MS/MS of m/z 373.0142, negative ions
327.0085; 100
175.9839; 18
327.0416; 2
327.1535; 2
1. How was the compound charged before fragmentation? [M+HCOO]-
2. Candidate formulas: C10H11F3N2O3S2 (-1.0 ppm), C18H5ClN4O (+2.5 ppm), C14H10ClFO6 (+3.1 ppm), C10H9ClF4N4S (-3.8 ppm); 59 CHNOPSFCl formulas within 5 ppm
3. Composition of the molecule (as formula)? C10H11F3N2O3S2
4. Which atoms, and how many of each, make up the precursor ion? C11H12F3N2O5S2-
5. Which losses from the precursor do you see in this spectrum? CH2O2 (formic acid from the adduct) to 327.0085
6. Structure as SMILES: NS(=O)(=O)c1ccc(CC(=O)NC2(C(F)(F)F)CC2)s1
7. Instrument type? Orbitrap ID-X
8. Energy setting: 15% (normalized)
